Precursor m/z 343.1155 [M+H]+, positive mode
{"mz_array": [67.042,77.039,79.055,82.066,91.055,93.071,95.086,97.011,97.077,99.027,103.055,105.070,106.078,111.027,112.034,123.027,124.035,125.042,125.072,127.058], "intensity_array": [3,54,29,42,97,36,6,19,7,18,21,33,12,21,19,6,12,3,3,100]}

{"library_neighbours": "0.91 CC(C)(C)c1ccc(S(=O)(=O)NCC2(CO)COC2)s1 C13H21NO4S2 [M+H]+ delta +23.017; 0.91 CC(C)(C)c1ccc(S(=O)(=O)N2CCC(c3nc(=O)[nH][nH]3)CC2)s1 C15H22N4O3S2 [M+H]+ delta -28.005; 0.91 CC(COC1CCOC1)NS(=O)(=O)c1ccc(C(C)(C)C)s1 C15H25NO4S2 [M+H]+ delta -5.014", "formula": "C15H22N2O3S2", "fragments": "127.058 C7H11S+; 124.035 C7H8S+; 82.066 C5H8N+", "smiles": "Cc1noc(C)c1CCNS(=O)(=O)c1ccc(C(C)(C)C)s1", "name": "5-tert-butyl-N-[2-(3,5-dimethyl-1,2-oxazol-4-yl)ethyl]thiophene-2-sulfonamide", "instrument": "Bruker timsTOF Pro 2", "collision_energy": "60 eV", "ccs": "183.0"}
